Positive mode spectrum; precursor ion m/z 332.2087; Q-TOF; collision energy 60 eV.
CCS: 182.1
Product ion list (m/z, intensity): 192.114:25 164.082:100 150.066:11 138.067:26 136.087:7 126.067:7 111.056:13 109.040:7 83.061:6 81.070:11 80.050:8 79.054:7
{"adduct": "[M+H]+", "neutral_mass": "331.2008", "precursor_ion": "C17H26N5O2+", "fragments": "192.114 C10H14N3O+, 164.082 C8H10N3O+, 138.067 C6H8N3O+, 111.056 C5H7N2O+, 81.070 C6H9+", "formula": "C17H25N5O2", "rdbe": "8", "groups": "aniline nitrogen; urea; piperidine", "smiles": "Cn1ccnc(N2CCCC(NC(=O)NC3C=CCCC3)C2)c1=O"}
